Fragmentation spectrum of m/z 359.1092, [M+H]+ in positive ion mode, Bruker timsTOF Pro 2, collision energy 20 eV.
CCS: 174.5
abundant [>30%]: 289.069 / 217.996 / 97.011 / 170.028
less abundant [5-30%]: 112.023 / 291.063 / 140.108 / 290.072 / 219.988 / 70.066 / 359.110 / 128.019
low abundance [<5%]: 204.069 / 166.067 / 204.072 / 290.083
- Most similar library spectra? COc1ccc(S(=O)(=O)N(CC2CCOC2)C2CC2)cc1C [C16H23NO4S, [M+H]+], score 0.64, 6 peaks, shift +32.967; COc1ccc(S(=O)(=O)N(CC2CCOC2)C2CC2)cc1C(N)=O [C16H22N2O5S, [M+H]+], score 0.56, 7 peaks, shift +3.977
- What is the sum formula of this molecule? C15H22N2O4S2
- Interpreted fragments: 289.069 C11H17N2O3S2+, 217.996 C7H8NO3S2+, 97.011 C5H5S+
- Structure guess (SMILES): CC(=O)NCc1ccc(S(=O)(=O)N(CC2CCOC2)C2CC2)s1
